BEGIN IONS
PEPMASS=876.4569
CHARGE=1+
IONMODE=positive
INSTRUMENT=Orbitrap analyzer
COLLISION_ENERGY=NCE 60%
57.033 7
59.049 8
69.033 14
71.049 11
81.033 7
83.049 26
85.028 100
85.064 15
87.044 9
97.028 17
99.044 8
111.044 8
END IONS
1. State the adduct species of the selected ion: [M+NH4]+
2. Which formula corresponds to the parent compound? C42H66O18
3. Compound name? Thevetin B
4. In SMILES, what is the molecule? COC1C(O)C(OC2CCC3(C)C(CCC4C3CCC3(C)C(C5=CC(=O)OC5)CCC43O)C2)OC(C)C1OC1OC(COC2OC(CO)C(O)C(O)C2O)C(O)C(O)C1O
5. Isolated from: Thevetia peruviana, Thevetia neriifolia and others
